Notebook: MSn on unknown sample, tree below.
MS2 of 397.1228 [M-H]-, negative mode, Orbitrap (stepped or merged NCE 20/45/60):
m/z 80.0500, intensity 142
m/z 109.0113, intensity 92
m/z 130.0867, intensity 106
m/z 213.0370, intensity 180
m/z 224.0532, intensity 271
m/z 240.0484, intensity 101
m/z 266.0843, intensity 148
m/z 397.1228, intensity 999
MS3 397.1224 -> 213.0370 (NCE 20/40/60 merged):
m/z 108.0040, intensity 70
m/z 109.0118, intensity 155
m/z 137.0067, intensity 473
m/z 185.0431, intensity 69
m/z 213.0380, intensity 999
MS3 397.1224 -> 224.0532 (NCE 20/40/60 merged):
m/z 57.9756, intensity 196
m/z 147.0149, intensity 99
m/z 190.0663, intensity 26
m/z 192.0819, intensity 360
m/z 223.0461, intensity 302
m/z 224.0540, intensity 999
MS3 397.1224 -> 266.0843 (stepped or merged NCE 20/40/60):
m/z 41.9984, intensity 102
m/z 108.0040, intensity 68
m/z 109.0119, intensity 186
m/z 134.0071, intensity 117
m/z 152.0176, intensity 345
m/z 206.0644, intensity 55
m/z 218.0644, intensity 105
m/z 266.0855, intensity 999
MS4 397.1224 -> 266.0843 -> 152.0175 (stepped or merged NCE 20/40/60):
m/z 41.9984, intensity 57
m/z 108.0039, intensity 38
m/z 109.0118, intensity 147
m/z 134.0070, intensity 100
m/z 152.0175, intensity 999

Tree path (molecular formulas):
C21H21N2O4S- -(C7H11NO4)-> C14H10NS-
- What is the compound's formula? C21H22N2O4S
- Annotated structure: O=C(C(c1ccccc1)n1sc2ccccc2c1=O)N1CC(CO)C(CO)C1
